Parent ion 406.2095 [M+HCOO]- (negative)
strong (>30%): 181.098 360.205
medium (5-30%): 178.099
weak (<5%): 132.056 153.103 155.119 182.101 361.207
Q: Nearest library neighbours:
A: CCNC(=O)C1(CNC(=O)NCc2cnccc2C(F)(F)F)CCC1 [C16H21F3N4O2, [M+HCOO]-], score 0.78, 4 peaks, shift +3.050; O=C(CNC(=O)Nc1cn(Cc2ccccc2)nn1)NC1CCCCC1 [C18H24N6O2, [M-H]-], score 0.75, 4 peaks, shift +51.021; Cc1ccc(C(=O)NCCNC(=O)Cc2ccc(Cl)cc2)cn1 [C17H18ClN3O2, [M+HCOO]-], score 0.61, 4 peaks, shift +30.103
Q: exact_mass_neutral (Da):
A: 361.2114
Q: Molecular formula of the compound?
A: C18H27N5O3
Q: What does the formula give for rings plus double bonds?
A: 8
Q: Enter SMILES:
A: NC(=O)C1CCCCCC1NC(=O)Nc1ccc(N2CCOCC2)nc1
Q: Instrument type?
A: Bruker timsTOF Pro 2
Q: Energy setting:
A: 20/40/60 eV combined
Q: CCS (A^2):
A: 208.2
